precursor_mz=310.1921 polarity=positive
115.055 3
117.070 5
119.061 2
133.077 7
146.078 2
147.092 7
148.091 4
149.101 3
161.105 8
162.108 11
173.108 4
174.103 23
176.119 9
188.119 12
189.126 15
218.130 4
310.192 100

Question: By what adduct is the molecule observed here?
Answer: [M+H]+
Question: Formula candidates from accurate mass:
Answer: C19H23N3O (+2.3 ppm), C9H24FN9S (-3.6 ppm), C14H23F4N3 (+6.5 ppm), C13H28ClN3O3 (+9.4 ppm), C12H28N3O4P (+10.0 ppm); 16 CHNOPSFCl formulas within 10 ppm
Question: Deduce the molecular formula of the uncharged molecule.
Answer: C19H23N3O
Question: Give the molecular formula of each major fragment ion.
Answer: 218.130 C12H16N3O+, 188.119 C11H14N3+, 176.119 C10H14N3+, 174.103 C10H12N3+, 173.108 C11H13N2+, 147.092 C9H11N2+, 133.077 C8H9N2+, 117.070 C9H9+
Question: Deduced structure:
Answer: Cc1cc(N2CCOCC2Cc2ccccc2)nc(C2CC2)n1
Question: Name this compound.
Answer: 3-benzyl-4-(2-cyclopropyl-6-methylpyrimidin-4-yl)morpholine
Question: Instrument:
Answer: Bruker timsTOF Pro 2
Question: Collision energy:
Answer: stepped 20/40/60 eV
Question: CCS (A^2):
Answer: 172.2
